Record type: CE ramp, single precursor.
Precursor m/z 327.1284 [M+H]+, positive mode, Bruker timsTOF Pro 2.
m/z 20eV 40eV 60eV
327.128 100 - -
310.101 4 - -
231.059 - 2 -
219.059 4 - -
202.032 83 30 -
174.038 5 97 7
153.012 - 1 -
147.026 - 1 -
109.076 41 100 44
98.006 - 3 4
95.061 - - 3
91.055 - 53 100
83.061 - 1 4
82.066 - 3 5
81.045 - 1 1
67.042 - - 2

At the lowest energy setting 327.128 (C17H19N4OS+) is the base peak; at the highest, 91.055 (C7H7+) is.
- Empirical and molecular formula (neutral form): C17H18N4OS
- 2D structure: Cn1nccc1CCNC(=O)c1cnc(Cc2ccccc2)s1
